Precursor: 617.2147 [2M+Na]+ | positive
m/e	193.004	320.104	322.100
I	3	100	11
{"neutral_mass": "297.1132", "formula": "C15H20ClNO3", "rdbe": "6", "smiles": "Cc1cccc(C(=O)NC(CC(C)(C)C)C(=O)O)c1Cl", "instrument": "Bruker timsTOF Pro 2", "collision_energy": "40 eV", "ccs": "249.8"}
